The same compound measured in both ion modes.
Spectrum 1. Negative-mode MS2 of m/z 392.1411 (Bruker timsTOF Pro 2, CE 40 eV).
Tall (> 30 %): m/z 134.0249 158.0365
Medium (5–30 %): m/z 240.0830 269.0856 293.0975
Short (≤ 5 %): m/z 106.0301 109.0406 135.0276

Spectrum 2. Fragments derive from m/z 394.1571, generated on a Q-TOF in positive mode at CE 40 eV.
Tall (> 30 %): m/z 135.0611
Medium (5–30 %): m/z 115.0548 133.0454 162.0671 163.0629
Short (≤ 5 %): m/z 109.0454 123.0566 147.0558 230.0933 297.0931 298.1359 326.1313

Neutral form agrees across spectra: 393.1484 from 392.1411 as [M-H]-; 393.1498 from 394.1571 as [M+H]+.
- Top-ranked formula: C22H20FN3O3
- What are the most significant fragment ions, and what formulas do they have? from the [M-H]- precursor, 269.0856 C16H12FNO2-; 240.0830 C15H11FNO-; 158.0365 C8H4N3O-; 134.0249 C7H4NO2-; 106.0301 C6H4NO-
- Structure, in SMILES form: O=C(Nc1ccc(OCc2noc(C3CC3)n2)cc1)C1(c2ccc(F)cc2)CC1
- Assigned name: N-{4-[(5-cyclopropyl-1,2,4-oxadiazol-3-yl)methoxy]phenyl}-1-(4-fluorophenyl)cyclopropane-1-carboxamide
